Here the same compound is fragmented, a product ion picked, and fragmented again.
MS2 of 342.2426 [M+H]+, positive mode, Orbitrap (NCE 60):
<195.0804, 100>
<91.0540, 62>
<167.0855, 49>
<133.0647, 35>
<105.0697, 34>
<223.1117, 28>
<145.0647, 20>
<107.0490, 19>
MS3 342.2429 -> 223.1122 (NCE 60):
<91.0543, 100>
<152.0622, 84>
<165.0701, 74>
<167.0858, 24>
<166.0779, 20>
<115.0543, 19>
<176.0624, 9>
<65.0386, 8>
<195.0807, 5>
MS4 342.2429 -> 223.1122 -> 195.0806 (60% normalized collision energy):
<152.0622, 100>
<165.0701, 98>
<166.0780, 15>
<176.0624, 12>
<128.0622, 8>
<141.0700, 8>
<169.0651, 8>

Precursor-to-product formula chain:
C22H32NO2+ -(C6H17NO)-> C16H15O+ -(C2H4)-> C14H11O+
FORMULA: C22H31NO2
NAME: Desfesoterodine
SMILES: CC(C)N(CCC(c1ccccc1)c1cc(CO)ccc1O)C(C)C
